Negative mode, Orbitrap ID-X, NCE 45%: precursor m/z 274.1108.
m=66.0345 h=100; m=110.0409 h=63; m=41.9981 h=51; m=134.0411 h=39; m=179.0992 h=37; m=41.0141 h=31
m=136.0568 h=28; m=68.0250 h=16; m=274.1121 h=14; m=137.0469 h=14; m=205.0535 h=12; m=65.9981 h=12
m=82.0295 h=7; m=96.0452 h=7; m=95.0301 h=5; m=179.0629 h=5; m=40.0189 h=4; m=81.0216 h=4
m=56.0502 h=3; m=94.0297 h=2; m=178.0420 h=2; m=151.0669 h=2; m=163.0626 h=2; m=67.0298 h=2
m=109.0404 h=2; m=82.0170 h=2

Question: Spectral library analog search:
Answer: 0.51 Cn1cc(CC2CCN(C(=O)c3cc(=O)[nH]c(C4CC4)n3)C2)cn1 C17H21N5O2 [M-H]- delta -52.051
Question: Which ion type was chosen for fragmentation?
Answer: [M-H]-
Question: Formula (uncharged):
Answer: C13H14FN5O
Question: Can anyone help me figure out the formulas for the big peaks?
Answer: 179.0992 C10H12FN2-; 137.0469 C5H5N4O-; 136.0568 C8H7FN-; 134.0411 C8H5FN-; 110.0409 C6H5FN-; 68.0250 C2H2N3-; 66.0345 C4H4N-; 41.9981 CNO-
Question: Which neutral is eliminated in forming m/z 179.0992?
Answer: C3HN3O
Question: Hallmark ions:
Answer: 41.9981 = cyanate
Question: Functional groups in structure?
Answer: amide, aniline nitrogen, benzene ring, piperazine, aryl fluoride
Question: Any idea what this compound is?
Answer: 1-(4-fluorophenyl)-4-(1H-1,2,3-triazole-4-carbonyl)piperazine
Question: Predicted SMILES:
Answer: O=C(c1cn[nH]n1)N1CCN(c2ccc(F)cc2)CC1
